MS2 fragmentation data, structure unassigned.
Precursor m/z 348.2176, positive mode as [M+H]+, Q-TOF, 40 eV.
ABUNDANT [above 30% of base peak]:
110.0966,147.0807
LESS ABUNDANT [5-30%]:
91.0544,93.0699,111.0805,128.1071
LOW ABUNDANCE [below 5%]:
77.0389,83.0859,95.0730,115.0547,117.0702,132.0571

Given [M+H]+, one obtains M = 348.2176 - 1.0073 = 347.2103 Da.
Elemental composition C20H29NO4 (+1.9 ppm, RDBE 7), picked from 22 formulas within 10 ppm.
Main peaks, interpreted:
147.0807 C10H11O+, loss of C10H19NO3
128.1071 C7H14NO+, loss of C13H16O3
111.0805 C7H11O+, loss of C13H19NO3
110.0966 C7H12N+, loss of C13H18O4
95.0730 C6H9N+, loss of C14H21O4
93.0699 C7H9+, loss of C13H21NO4
91.0544 C7H7+, loss of C13H23NO4; benzyl/tropylium
Conclusion: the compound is CCOC1CC(CO)(NC(=O)C2CCc3ccc(OC)cc32)C1(C)C, formula C20H29NO4.
